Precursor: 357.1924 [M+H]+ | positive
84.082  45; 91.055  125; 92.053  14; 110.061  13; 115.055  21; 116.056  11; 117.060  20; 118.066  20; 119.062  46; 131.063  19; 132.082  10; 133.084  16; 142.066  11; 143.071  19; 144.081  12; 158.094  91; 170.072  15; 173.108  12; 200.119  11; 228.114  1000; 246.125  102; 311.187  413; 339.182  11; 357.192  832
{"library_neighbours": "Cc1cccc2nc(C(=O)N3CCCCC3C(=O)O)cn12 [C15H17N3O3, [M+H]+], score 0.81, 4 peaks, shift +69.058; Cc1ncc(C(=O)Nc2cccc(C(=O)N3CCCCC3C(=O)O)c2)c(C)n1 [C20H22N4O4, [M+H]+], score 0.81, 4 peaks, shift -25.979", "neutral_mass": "356.1848", "formula": "C19H24N4O3", "neutral_losses": "CH2O2 (formic acid (or H2O + CO)) to 311.187", "diagnostic_ions": "91.055 = benzyl/tropylium; 84.082 = tetrahydropyridinium (piperidine type)", "smiles": "Cc1nc(C(=O)N2CCCCC2C(=O)O)nn1-c1ccccc1C(C)C", "name": "(2R)-1-{5-methyl-1-[2-(propan-2-yl)phenyl]-1H-1,2,4-triazole-3-carbonyl}piperidine-2-carboxylic acid", "instrument": "Bruker timsTOF Pro 2", "collision_energy": "stepped 20/40/60 eV", "ccs": "186.4"}
